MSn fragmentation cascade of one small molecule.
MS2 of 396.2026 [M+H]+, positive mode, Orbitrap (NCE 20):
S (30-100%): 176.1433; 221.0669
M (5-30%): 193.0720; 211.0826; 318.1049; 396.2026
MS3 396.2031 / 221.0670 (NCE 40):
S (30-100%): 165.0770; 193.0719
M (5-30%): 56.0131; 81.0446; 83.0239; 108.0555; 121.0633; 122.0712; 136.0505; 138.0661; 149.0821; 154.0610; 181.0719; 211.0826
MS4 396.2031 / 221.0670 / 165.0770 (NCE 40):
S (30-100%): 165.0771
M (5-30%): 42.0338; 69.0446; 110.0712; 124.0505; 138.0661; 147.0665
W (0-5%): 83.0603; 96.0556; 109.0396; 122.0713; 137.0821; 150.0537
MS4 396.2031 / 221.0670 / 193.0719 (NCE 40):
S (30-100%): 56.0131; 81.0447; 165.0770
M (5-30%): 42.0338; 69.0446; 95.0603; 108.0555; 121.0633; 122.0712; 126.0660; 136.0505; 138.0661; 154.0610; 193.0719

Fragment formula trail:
C21H26N5O3+, minus C12H17N gives C9H9N4O3+, minus C2O2 gives C7H9N4O+
C21H26N5O3+, minus C12H17N gives C9H9N4O3+, minus CO gives C8H9N4O2+
FORMULA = C21H25N5O3
SMILES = Cn1cnc2c1c(=O)n(CC(=O)N1CCCCC1Cc1ccccc1)c(=O)n2C
